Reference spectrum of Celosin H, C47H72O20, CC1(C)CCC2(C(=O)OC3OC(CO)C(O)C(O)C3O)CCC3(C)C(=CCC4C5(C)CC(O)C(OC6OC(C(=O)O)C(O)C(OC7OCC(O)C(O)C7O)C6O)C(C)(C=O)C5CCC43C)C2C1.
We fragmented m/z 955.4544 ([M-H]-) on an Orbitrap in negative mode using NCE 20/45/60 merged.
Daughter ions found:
strong (>30%): 59.0132 [C2H3O2-] 71.0131 [C3H3O2-] 85.0288 [C4H5O2-] 89.0237 [C3H5O3-] 95.0131 [C5H3O2-] 99.0080 [C4H3O3-] 111.0080 [C5H3O3-] 113.0237 [C5H5O3-] 139.0028 485.3269 [C30H45O5-]
medium (5-30%): 72.9924 [C2HO3-] 75.0081 [C2H3O3-] 83.0131 [C4H3O2-] 101.0237 [C4H5O3-] 129.0186 [C5H5O4-] 131.0342 [C5H7O4-] 157.0134 467.3162 581.3491 599.3605
